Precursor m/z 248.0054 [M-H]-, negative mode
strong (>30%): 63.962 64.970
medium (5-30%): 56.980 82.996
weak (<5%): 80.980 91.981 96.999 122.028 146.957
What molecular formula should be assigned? C8H11NO4S2. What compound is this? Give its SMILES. CCCNS(=O)(=O)c1csc(C(=O)O)c1. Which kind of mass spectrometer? Orbitrap ID-X. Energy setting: NCE 60.
